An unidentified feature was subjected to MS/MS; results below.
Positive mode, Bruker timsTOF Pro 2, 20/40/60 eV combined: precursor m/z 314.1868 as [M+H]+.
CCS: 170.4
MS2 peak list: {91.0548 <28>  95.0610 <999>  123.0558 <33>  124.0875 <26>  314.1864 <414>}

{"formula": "C18H23N3O2", "smiles": "CN(Cc1nccn1C)C(=O)COc1ccc2c(c1)CCCC2"}
